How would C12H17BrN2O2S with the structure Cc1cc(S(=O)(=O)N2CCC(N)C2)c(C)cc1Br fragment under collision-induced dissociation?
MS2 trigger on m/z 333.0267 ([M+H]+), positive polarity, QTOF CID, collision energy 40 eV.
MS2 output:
{"peaks": [[246.9430, 5], [210.9870, 7], [182.9814, 100], [104.0627, 36], [103.0545, 7], [78.0467, 3]]}
